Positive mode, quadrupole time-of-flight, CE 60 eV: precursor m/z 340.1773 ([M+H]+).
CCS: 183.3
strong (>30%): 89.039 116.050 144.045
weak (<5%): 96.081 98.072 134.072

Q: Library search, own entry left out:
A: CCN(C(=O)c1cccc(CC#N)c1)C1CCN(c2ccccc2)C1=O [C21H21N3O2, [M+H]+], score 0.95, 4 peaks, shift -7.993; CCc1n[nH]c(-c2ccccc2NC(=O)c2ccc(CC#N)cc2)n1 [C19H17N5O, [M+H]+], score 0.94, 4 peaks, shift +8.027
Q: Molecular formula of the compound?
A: C18H21N5O2
Q: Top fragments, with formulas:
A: 144.045 C9H6NO+, 116.050 C8H6N+, 89.039 C7H5+
Q: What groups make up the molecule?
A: amide; alcohol; nitrile; benzene ring; piperidine
Q: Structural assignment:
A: Cc1cc(C#N)ccc1C(=O)N1CCCC(O)(Cc2nncn2C)C1
